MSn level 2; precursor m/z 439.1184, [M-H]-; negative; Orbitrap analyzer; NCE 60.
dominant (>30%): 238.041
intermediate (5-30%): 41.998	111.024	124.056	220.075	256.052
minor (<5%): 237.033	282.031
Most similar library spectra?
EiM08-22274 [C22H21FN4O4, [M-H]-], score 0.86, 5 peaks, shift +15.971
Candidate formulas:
C23H16F4N4O (-0.8 ppm), C22H21ClN4O4 (+1.2 ppm), C15H31F2O6PS2 (-2.5 ppm); 142 CHNOPSFCl formulas within 5 ppm
Molecular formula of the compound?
C22H21ClN4O4
